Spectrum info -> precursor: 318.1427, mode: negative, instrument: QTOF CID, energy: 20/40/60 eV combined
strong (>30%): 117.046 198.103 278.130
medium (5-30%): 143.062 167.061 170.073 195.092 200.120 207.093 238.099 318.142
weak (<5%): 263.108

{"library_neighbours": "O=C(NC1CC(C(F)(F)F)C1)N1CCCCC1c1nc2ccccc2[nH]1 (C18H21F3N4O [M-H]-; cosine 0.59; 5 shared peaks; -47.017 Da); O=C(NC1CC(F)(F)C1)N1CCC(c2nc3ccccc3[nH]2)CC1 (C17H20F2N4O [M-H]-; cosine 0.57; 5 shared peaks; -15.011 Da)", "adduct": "[M-H]-", "candidate_formulas": "C9H21ClF3N7 (+0.2 ppm), C17H19F2N3O (+1.1 ppm), C9H23F2N5O3S (+3.2 ppm), C14H26ClN3OS (+4.6 ppm), C13H26N3O2PS (+5.1 ppm); 31 CHNOPSFCl formulas within 10 ppm", "formula": "C17H19F2N3O", "groups": "amide; benzene ring; piperidine; imidazole", "smiles": "CC1C(C(=O)N2CCCCC2c2nc3ccccc3[nH]2)C1(F)F"}
